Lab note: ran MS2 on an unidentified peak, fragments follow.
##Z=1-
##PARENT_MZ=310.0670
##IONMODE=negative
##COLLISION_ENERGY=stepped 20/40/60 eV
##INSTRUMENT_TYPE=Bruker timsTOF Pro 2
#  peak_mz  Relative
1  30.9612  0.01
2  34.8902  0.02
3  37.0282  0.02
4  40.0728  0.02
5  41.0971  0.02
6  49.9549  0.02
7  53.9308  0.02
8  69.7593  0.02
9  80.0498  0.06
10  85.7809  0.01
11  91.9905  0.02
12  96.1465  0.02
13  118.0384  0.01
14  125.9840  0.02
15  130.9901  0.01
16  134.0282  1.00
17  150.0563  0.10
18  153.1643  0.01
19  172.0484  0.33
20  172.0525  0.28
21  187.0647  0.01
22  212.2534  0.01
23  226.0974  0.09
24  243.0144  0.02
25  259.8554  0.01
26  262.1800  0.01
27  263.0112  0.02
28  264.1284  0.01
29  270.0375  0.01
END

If [M-H]- is correct, the neutral compound is 310.0670 + 1.0073 = 311.0743 Da.
Of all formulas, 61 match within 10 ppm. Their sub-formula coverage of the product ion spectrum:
C13H14FN3O3S +0.9 ppm, 89%
C10H15F2N3O4S -2.8 ppm, 89%
C8H15ClFN7OS +3.7 ppm, 87%
C9H13F3N5O2P -5.2 ppm, 85%
C13H17N3O2S2 -6.2 ppm, 88%
Candidates C13H14FN3O3S and C10H15F2N3O4S explain the spectrum equally; C13H14FN3O3S is correct (+0.9 ppm, RDBE 8).
Sub-formulas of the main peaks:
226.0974 C13H12N3O-, loss of FHO2S
134.0282 C4H8NO2S-, loss of C9H5FN2O
80.0498 C5H6N-, loss of C8H7FN2O3S
Putative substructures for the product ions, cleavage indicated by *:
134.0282 *N1CCS(=O)(=O)CC1
Conclusion: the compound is N#Cc1ccc(F)c(CNC(=O)N2CCS(=O)(=O)CC2)c1, formula C13H14FN3O3S.
